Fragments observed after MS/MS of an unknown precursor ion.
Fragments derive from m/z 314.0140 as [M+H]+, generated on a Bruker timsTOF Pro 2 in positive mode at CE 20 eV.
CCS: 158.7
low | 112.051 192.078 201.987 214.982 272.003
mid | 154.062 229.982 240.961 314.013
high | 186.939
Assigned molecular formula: C11H12BrN3O3
Functional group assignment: amide; furan; aryl bromide
What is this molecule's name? 5-bromo-N,3-dimethyl-N-[(5-methyl-1,2,4-oxadiazol-3-yl)methyl]furan-2-carboxamide
Propose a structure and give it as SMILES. Cc1nc(CN(C)C(=O)c2oc(Br)cc2C)no1
